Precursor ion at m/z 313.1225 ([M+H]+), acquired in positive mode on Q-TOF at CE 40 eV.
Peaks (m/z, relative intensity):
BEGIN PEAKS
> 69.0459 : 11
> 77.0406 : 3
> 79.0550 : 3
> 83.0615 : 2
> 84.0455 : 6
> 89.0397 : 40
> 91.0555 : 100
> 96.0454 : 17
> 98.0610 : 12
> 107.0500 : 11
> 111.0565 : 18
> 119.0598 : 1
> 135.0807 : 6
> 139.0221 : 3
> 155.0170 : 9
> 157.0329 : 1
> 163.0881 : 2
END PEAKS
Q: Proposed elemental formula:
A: C14H20N2O4S
Q: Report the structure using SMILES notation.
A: CCOCc1cccc(S(=O)(=O)NC2CC(=O)N(C)C2)c1
Q: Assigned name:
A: 3-(ethoxymethyl)-N-(1-methyl-5-oxopyrrolidin-3-yl)benzene-1-sulfonamide
